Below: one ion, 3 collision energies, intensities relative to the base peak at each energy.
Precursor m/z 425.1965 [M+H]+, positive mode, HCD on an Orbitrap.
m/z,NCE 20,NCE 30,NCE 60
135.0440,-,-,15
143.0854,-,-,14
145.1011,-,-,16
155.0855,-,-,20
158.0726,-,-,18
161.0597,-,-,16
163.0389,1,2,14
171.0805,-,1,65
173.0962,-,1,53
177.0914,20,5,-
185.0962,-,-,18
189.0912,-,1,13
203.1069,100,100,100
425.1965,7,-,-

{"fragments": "203.1069 C13H15O2+; 189.0912 C12H13O2+; 185.0962 C13H13O+; 177.0914 C11H13O2+; 173.0962 C12H13O+; 171.0805 C12H11O+; 163.0389 C9H7O3+; 161.0597 C10H9O2+", "formula": "C25H28O6", "class": "Phenylpropanoids and polyketides > Stilbenes", "smiles": "O(C)c1c(CC(=O)c2cc3c(cc2O)OC(C)(C)C(O)C3)ccc2c1C=CC(C)(C)O2", "name": "Dihydromunduletone"}
